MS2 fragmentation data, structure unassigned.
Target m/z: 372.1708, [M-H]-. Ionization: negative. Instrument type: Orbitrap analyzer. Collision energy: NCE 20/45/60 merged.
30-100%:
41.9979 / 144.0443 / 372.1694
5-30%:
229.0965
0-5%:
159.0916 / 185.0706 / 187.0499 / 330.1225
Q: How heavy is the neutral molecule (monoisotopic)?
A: 373.1790
Q: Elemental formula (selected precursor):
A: C23H22N3O2-
Q: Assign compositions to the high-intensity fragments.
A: 330.1225 C20H16N3O2-; 229.0965 C13H13N2O2-; 187.0499 C10H7N2O2-; 144.0443 C9H6NO-; 41.9979 CNO-
Q: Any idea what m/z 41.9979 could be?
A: CNO-
Q: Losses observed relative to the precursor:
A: C3H6 (propene) to 330.1225
Q: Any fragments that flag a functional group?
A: 41.9979 = cyanate
Q: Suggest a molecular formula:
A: C23H23N3O2
Q: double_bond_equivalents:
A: 14
Q: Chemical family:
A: Isoquinolines and derivatives / Isoquinolones and derivatives
Q: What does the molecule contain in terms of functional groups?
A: amide, benzene ring, pyridine, indole
Q: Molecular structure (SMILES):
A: c1cccc2c(=O)n(C(C)C)cc(C(=O)NCCc3c[nH]c4ccccc34)c12
